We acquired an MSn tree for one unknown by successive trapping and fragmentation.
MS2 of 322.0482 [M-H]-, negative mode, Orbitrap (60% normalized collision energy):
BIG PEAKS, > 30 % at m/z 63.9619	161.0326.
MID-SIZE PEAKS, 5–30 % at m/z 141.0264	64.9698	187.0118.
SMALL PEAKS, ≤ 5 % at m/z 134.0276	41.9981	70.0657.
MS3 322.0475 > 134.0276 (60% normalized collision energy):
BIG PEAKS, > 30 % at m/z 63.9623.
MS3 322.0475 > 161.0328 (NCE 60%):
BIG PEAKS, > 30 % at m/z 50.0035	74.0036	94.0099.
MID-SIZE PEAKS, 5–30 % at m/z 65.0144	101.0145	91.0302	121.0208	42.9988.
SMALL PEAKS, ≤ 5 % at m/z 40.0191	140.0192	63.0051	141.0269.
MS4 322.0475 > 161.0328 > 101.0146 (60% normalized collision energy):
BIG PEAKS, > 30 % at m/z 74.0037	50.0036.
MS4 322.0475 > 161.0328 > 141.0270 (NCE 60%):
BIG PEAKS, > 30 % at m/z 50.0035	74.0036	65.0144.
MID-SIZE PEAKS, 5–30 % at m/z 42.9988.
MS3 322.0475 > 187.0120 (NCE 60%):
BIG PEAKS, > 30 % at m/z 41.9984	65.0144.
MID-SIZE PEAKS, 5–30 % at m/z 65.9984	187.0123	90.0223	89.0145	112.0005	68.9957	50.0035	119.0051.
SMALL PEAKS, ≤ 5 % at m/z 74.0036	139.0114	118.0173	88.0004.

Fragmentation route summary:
C11H11F3N3O3S- -(C7H3F3N2O)-> C4H8NO2S-
C11H11F3N3O3S- -(C5H7NO3S)-> C6H4F3N2- -(F3H3)-> C6HN2-
C11H11F3N3O3S- -(C5H7NO3S)-> C6H4F3N2- -(FH)-> C6H3F2N2-
C11H11F3N3O3S- -(C4H9NO2S)-> C7H2F3N2O-
formula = C11H12F3N3O3S
smiles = FC(F)(F)c1ccc(NC(=O)N2CCS(=O)(=O)CC2)cn1
